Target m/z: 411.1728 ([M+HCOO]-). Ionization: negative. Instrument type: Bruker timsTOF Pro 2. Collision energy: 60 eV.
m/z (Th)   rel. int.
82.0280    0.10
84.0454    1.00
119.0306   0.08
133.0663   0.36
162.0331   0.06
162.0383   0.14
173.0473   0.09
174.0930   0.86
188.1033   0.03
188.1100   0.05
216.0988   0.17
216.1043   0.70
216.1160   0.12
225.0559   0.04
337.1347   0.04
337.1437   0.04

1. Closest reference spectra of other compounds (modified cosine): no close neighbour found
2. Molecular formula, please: C22H23FN2O2
3. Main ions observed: 173.0473 C10H7NO2-; 119.0306 C8H4F-; 84.0454 C4H6NO-; 82.0280 C4H4NO-
4. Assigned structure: O=C(NC1(c2ccc(F)cc2)CCC1)c1cccc(CN2CCCC2=O)c1
